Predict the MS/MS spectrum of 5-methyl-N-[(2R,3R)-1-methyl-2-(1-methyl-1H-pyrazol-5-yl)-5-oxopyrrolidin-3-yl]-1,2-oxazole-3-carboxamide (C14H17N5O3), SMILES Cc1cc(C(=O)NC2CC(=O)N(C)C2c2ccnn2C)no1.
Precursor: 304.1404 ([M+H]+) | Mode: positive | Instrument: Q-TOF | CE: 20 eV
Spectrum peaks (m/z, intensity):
{"masses": [162.0675, 177.1143, 178.0989, 190.0619, 194.0933, 222.0885, 227.0940, 229.1096, 231.0883, 245.1042, 247.1200, 273.0992, 286.1308, 304.1408],
 "heights": [2.6, 3.1, 19.2, 6.8, 3.6, 40.9, 3.4, 3.7, 2.8, 32.5, 13.3, 100.0, 5.8, 45.9],
 "assignment": ["C8H8N3O+", "C9H13N4+", "C9H12N3O+", "C9H8N3O2+", "C9H12N3O2+", "C10H12N3O3+", "C12H11N4O+", "C12H13N4O+", "C11H11N4O2+", "C12H13N4O2+", "C12H15N4O2+", "C13H13N4O3+", "C14H16N5O2+", "C14H18N5O3+"]}
CCS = 175.9
